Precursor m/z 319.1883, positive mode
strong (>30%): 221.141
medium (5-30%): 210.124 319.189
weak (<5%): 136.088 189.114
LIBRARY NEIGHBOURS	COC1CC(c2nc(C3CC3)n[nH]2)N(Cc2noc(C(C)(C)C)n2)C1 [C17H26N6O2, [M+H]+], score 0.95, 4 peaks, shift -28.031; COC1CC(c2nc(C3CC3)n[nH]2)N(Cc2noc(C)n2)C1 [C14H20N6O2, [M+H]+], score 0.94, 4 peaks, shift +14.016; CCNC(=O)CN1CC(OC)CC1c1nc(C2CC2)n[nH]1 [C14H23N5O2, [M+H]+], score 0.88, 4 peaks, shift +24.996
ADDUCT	[M+H]+
NEUTRAL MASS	318.1804
FORMULA	C15H22N6O2
PRECURSOR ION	C15H23N6O2+
RDBE	8
SMILES	CCc1nc(CN2CC(OC)CC2c2nc(C3CC3)n[nH]2)no1
INSTRUMENT	Bruker timsTOF Pro 2
COLLISION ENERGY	20 eV
CCS	176.3
